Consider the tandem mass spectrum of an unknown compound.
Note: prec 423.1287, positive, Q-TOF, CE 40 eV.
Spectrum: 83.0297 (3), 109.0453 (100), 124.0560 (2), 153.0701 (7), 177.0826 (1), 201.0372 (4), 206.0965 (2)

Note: [M+H]+ assumed; M = 423.1287 - 1.0073 = 422.1214 Da.
There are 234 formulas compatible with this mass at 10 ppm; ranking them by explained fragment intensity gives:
C20H13F3N8 -0.2 ppm, 100%
C22H19FN4O2S +0.4 ppm, 100%
C22H16F6N2 -0.8 ppm, 100%
Fragment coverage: C22H19FN4O2S equals C20H13F3N8. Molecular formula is C22H19FN4O2S (+0.4 ppm, RDBE 15).
Identify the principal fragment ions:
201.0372 C12H9OS+, loss of C10H11FN4O
153.0701 C12H9+, loss of C10H11FN4O2S
109.0453 C7H6F+, loss of C15H14N4O2S; fluorobenzyl
Fragment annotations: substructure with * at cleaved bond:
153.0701 *c1cccc(-c2ccccc2)c1
109.0453 *Cc1cccc(F)c1
Spectrum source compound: Cc1c(NS(=O)(=O)c2cccc(-c3ccccc3)c2)nnn1Cc1cccc(F)c1, C22H19FN4O2S.
